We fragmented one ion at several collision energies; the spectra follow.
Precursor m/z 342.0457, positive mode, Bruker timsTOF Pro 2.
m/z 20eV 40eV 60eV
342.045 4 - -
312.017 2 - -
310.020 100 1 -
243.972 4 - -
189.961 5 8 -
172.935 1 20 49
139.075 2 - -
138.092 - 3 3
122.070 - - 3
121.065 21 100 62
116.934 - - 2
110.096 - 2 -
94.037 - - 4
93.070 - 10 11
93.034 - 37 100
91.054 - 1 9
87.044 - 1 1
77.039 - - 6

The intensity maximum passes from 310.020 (C12H13BrN3O2+) at low energy to 93.034 (C6H5O+) at high energy.
Determine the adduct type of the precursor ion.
[M+H]+
Deduce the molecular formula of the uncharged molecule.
C13H16BrN3O3
Q: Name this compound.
methyl 3-(4-bromo-1H-pyrazole-5-amido)bicyclo[2.2.1]heptane-2-carboxylate
Q: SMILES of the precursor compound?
COC(=O)C1C2CCC(C2)C1NC(=O)c1[nH]ncc1Br
